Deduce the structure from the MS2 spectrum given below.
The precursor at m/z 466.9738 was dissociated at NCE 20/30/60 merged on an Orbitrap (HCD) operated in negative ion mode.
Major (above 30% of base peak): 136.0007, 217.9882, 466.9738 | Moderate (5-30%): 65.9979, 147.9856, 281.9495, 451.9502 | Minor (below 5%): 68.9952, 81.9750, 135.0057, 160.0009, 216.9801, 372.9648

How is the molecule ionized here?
[M-H]-
Which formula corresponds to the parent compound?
C16H12ClF3N2O5S2
Structural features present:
methoxy, aniline nitrogen, sulfonamide, benzene ring, thiophene, trifluoromethyl, aryl chloride
Can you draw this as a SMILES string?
COc1cc(Cl)c(NS(=O)(=O)c2cc(-c3cc(C(F)(F)F)on3)cs2)c(OC)c1
